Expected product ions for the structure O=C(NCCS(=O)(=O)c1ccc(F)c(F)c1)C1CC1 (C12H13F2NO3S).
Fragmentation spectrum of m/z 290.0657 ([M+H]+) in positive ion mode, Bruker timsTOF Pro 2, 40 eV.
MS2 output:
strong (>30%): 69.0337
medium (5-30%): 113.0207 176.9824 222.0406
weak (<5%): 205.0134
CCS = 158.1
